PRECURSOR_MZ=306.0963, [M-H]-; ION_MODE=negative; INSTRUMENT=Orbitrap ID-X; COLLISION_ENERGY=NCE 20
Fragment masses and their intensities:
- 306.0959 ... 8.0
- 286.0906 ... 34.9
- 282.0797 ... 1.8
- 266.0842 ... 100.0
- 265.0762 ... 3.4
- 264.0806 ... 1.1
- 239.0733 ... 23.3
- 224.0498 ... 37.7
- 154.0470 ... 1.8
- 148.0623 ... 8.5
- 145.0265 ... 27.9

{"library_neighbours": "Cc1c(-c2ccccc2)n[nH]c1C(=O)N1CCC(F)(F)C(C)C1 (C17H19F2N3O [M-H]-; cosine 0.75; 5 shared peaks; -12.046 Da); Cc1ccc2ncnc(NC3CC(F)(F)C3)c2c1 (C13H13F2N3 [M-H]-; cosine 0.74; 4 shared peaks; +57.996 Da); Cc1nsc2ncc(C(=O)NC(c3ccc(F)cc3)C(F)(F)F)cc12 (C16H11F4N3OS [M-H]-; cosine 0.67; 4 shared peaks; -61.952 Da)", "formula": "C14H12F3N5", "smiles": "Cn1ncc2c(NCCc3ccc(F)c(F)c3F)ncnc21"}
